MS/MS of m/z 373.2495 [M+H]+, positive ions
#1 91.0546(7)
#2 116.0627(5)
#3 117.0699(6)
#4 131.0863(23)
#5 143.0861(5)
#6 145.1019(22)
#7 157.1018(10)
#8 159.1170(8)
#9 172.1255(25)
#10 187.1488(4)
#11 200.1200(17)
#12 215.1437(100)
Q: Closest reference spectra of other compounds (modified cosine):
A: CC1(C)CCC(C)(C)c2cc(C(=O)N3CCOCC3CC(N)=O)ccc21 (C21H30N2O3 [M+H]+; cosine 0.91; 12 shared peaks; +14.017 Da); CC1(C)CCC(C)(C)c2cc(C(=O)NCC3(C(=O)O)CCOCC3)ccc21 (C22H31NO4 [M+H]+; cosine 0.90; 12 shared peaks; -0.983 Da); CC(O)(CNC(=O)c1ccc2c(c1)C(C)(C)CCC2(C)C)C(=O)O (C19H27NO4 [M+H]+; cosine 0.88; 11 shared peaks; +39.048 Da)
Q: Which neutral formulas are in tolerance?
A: C22H32N2O3 (+2.5 ppm), C17H33ClN6O (+4.8 ppm), C22H32F4 (-4.8 ppm), C17H32F4N2O2 (+6.0 ppm); 29 CHNOPSFCl formulas within 10 ppm
Q: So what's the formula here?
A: C22H32N2O3
Q: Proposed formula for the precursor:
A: C22H33N2O3+
Q: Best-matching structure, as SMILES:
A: CC1(C)CCC(C)(C)c2cc(C(=O)NCC3(C(N)=O)CCOCC3)ccc21
Q: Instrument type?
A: Bruker timsTOF Pro 2
Q: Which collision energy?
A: 60 eV
Q: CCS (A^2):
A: 201.2
